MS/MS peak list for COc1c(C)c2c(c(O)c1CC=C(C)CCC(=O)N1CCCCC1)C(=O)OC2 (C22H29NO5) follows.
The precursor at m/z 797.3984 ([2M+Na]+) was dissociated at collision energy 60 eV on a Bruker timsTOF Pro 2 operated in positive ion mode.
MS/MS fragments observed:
410.195, 100 C22H29NNaO5+
229.048, 14 C11H10NaO4+
Ion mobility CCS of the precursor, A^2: 273.6
